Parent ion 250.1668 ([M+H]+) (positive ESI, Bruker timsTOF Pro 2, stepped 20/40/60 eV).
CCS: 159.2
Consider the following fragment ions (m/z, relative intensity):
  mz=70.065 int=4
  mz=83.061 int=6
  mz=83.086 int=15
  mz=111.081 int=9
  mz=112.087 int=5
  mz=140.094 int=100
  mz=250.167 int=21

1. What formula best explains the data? C12H19N5O
2. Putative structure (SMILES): CC1(C)CC(C(=O)N2CCCC2c2nnn[nH]2)C1
